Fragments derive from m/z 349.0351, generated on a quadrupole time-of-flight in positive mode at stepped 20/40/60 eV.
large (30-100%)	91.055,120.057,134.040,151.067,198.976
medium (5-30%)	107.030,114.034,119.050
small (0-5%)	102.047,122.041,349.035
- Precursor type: [M+H]+
- Determine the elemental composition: C16H14BrFN2O
- What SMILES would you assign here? C(CO)(NCc1ccc(F)c(C#N)c1)c1cccc(Br)c1
